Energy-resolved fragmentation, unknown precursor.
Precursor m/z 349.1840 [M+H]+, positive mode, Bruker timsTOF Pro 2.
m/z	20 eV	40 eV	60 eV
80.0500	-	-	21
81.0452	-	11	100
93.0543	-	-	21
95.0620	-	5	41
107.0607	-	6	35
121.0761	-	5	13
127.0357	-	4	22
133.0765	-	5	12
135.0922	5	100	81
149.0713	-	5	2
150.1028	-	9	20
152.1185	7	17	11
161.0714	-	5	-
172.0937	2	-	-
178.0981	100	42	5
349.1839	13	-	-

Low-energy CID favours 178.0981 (C9H12N3O+), whereas high-energy CID favours 81.0452 (C4H5N2+).
List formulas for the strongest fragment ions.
178.0981 C9H12N3O+, 152.1185 C8H14N3+, 150.1028 C8H12N3+, 135.0922 C8H11N2+, 133.0765 C8H9N2+, 127.0357 C7H5F2+, 121.0761 C7H9N2+, 107.0607 C6H7N2+
Give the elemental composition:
C18H22F2N4O
Inferred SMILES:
CC(CNC(=O)N1CCC(c2ccn[nH]2)CC1)c1ccc(F)cc1F
